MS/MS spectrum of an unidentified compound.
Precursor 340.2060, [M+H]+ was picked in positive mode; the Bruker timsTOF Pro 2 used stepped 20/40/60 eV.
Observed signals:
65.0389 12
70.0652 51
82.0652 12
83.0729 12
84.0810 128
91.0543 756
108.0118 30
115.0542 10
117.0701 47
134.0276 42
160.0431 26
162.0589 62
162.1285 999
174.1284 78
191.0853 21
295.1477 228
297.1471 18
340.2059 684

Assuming [M+H]+, subtracting the adduct gives 340.2060 - 1.0073 = 339.1987 Da for the neutral.
Got 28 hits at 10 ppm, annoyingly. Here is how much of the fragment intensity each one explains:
C25H25N +0.1 ppm, 93%
C15H23F2N7 +1.2 ppm, 99%
C17H29N3O2S +2.0 ppm, 99%
Peak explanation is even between C17H29N3O2S and C15H23F2N7. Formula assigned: C17H29N3O2S (+2.0 ppm, RDBE 5).
Product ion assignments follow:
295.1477 C15H23N2O2S+, loss of dimethylamine or ethylamine (C2H7N)
174.1284 C12H16N+, loss of C5H14N2O2S
162.1285 C11H16N+, loss of C6H14N2O2S
162.0589 C6H12NO2S+, loss of C11H18N2
91.0543 C7H7+, loss of C10H23N3O2S; benzyl/tropylium
84.0810 C5H10N+, loss of C12H20N2O2S; tetrahydropyridinium (piperidine type)
70.0652 C4H8N+, loss of C13H22N2O2S
For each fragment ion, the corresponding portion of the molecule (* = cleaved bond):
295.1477 *C(CNC1CCN(S(C)(=O)=O)CC1)Cc1ccccc1
162.1285 *CC(Cc1ccccc1)N(C)C
162.0589 *C1CCN(S(C)(=O)=O)CC1
91.0543 *Cc1ccccc1
Candidate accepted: CN(C)C(CNC1CCN(S(C)(=O)=O)CC1)Cc1ccccc1, C17H29N3O2S.
Positional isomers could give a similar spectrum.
